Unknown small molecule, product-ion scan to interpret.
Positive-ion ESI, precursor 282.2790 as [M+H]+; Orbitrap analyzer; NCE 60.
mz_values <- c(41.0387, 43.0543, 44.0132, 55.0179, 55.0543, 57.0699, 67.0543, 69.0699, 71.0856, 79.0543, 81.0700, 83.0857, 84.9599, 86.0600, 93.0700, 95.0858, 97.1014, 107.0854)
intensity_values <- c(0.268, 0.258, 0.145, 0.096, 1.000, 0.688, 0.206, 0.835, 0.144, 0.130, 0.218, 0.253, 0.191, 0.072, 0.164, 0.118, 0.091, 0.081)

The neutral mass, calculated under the [M+H]+ assumption, is 282.2790 - 1.0073 = 281.2717 Da.
Only C18H35NO is consistent with the accurate mass at 5 ppm (-0.5 ppm, RDBE 2).
Interpretation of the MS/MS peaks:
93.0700 C7H9+, loss of C11H27NO
83.0857 C6H11+, loss of C12H25NO
81.0700 C6H9+, loss of C12H27NO
69.0699 C5H9+, loss of C13H27NO
67.0543 C5H7+, loss of C13H29NO
57.0699 C4H9+, loss of C14H27NO; butyl cation
55.0543 C4H7+, loss of C14H29NO
43.0543 C3H7+, loss of C15H29NO
41.0387 C3H5+, loss of C15H31NO
These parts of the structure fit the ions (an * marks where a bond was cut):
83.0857 *CCCCCC
69.0699 *CCCCC
57.0699 *CCCC
55.0543 *CCCC
Compound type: Lipids and lipid-like molecules > Fatty Acyls
Hit: Oleamide, C18H35NO, CCCCCCCCC=CCCCCCCCC(N)=O
